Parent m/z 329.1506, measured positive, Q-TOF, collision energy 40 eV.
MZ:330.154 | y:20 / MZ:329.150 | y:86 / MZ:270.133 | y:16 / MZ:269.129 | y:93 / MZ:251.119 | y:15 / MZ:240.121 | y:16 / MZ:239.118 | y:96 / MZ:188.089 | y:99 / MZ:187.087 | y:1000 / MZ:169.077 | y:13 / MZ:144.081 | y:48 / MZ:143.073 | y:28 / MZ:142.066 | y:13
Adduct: [M+H]+
Formula: C18H20N2O4
Neutral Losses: C2H4O2 (acetic acid) to 269.129
Rdbe: 10
Smiles: Cc1ccc2cc(C(=O)NC3(CC(=O)O)CCOCC3)ccc2n1
